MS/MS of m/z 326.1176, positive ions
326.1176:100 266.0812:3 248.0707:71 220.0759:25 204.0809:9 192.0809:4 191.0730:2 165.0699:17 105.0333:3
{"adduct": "[M+H]+", "formula": "C22H15NO2", "fragments": "248.0707 C16H10NO2+; 220.0759 C15H10NO+; 204.0809 C15H10N+; 192.0809 C14H10N+; 105.0333 C7H5O+", "smiles": "O=C(c1ccccc1)c1c(-c2ccccc2)[nH]c2ccccc2c1=O", "instrument": "Orbitrap ID-X", "collision_energy": "merged NCE 15/20/45/60"}
